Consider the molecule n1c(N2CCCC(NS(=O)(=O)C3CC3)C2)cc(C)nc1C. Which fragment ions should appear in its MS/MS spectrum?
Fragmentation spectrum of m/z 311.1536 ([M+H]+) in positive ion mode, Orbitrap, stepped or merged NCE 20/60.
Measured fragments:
MAJOR [over 30%]: [311.1535]
MODERATE [5 to 30%]: [190.1338,151.1103,149.0947,137.0947,136.0869,108.0681]
MINOR [up to 5%]: [205.1449,177.1265,162.1026,150.1025,124.0868]
